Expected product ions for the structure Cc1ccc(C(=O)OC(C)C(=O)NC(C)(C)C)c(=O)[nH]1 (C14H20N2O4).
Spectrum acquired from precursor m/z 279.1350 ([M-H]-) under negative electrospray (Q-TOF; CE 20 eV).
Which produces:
[152.035,1.00] = C7H6NO3-|[279.136,0.30] = C14H19N2O4-|[207.114,0.27] = C11H15N2O2-|[108.046,0.07] = C6H6NO-|[89.025,0.03]|[144.103,0.02] = C7H14NO2-
